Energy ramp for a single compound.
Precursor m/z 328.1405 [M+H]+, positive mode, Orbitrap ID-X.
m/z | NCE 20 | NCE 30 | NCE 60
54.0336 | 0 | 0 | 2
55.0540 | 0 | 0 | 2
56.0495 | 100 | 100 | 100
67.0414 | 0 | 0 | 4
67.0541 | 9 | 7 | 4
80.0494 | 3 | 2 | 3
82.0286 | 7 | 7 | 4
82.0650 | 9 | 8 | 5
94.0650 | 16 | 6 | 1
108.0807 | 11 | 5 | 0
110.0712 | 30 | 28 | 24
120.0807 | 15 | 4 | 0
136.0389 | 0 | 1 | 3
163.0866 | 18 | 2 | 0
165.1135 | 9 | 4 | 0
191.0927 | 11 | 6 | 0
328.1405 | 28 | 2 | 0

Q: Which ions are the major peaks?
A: 191.0927 C9H11N4O+, 163.0866 C9H11N2O+, 110.0712 C5H8N3+, 94.0650 C6H8N+, 56.0495 C3H6N+
Q: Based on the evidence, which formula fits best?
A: C16H17N5O3
Q: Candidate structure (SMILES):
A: O=C(Nc1ccc2c(c1)OCO2)N1CC(n2cc(C3CC3)nn2)C1
